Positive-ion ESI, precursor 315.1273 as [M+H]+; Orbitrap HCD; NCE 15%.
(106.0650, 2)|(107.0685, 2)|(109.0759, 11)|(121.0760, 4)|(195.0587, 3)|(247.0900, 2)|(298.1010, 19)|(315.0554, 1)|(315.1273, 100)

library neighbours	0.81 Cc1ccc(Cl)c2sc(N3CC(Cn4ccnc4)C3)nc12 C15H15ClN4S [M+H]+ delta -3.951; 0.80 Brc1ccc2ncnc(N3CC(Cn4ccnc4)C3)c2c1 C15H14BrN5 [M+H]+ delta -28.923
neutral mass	314.1201
candidate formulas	C16H18N4OS (-0.3 ppm), C11H21F2N2O4P (-2.2 ppm), C18H19ClN2O (+4.6 ppm), C9H15FN10S (+4.6 ppm); 23 CHNOPSFCl formulas within 5 ppm
formula	C16H18N4OS
fragments	298.1010 C16H16N3OS+, 121.0760 C7H9N2+, 109.0759 C6H9N2+
groups	benzene ring; imidazole; thiazole
smiles	CCOc1ccc2nc(N3CC(Cn4ccnc4)C3)sc2c1
